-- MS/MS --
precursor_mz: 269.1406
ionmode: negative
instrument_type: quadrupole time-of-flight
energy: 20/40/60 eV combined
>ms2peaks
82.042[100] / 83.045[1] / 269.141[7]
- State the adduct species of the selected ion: [M-H]-
- Molecular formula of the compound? C15H18N4O
- Major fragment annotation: 82.042 C3H4N3-
- Does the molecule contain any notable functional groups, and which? amide, benzene ring
- Resolved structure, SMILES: Cc1nncn1CCNC(=O)c1cccc(C2CC2)c1
- Which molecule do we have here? 3-cyclopropyl-N-[2-(3-methyl-4H-1,2,4-triazol-4-yl)ethyl]benzamide
